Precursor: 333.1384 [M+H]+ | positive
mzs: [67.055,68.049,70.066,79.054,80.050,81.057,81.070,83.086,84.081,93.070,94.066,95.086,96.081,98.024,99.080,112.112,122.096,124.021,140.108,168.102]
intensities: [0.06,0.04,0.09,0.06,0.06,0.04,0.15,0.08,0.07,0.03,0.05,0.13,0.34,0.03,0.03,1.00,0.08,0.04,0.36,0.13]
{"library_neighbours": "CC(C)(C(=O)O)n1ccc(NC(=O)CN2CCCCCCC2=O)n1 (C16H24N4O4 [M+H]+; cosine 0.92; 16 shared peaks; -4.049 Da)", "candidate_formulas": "C16H20N4O2S (+1.3 ppm), C15H25Cl2F3 (+7.8 ppm), C14H19F3N4S (+8.6 ppm); 64 CHNOPSFCl formulas within 10 ppm", "formula": "C16H20N4O2S", "smiles": "O=C(CN1CCCCCCC1=O)Nc1nc(-c2ccc[nH]2)cs1", "instrument": "Bruker timsTOF Pro 2", "collision_energy": "60 eV", "ccs": "179.2"}
